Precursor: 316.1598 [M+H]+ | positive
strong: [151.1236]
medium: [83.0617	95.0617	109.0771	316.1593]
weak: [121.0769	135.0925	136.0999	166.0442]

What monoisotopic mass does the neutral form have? 315.1518
Which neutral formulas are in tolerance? C16H21N5S (+2.4 ppm), C8H25N7O2S2 (+4.5 ppm), C10H23F2N5O2S (-4.9 ppm), C8H20ClF2N9 (+8.6 ppm); 31 CHNOPSFCl formulas within 10 ppm
Chemical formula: C16H21N5S
What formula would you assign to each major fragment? 166.0442 C7H8N3S+; 151.1236 C9H15N2+; 95.0617 C5H7N2+; 83.0617 C4H7N2+
For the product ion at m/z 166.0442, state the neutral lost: C9H14N2
Substructure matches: thiophene, pyrazole, pyrimidine
Identify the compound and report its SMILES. CC(C)(C)C(Nc1ncnc2scc(C)c12)c1cnn(C)c1
Compound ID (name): N-[2,2-dimethyl-1-(1-methyl-1H-pyrazol-4-yl)propyl]-5-methylthieno[2,3-d]pyrimidin-4-amine
Instrument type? Bruker timsTOF Pro 2
Collision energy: stepped 20/40/60 eV
Collision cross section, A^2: 178.7
